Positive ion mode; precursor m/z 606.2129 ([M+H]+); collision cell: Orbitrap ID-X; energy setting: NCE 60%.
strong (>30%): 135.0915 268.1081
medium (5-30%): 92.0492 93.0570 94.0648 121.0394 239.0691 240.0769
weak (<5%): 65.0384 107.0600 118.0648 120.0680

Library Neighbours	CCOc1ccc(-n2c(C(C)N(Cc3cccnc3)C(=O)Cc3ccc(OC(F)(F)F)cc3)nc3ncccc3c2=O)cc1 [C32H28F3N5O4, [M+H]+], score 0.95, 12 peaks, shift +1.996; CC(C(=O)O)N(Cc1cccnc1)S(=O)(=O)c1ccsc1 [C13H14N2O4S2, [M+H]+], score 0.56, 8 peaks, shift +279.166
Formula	C32H27F4N5O3
Fragments	268.1081 C15H14N3O2+, 240.0769 C13H10N3O2+, 135.0915 C8H11N2+, 118.0648 C8H8N+, 107.0600 C6H7N2+, 94.0648 C6H8N+, 92.0492 C6H6N+, 65.0384 C5H5+
Smiles	CCOc1ccc(-n2c(C(C)N(Cc3cccnc3)C(=O)Cc3ccc(F)c(C(F)(F)F)c3)nc3ncccc3c2=O)cc1
